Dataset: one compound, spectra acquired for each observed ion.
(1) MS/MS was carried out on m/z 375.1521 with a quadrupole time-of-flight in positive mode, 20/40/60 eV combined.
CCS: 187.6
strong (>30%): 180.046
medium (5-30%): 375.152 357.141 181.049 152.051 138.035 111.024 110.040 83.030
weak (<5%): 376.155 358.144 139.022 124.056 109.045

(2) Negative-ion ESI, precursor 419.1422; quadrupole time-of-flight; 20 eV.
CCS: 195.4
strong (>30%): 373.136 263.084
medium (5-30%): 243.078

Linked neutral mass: 374.1448 from 375.1521 as [M+H]+, 374.1440 from 419.1422 as [M+HCOO]-
Elemental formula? C20H20F2N2O3
Fragment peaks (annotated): from the [M+H]+ precursor, 357.141 C20H19F2N2O2+, 152.051 C8H7FNO+, 138.035 C7H5FNO+, 110.040 C6H5FN+
Write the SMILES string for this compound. CC(=O)Nc1ccc(F)c(C(=O)N2CCC(O)(Cc3ccc(F)cc3)C2)c1
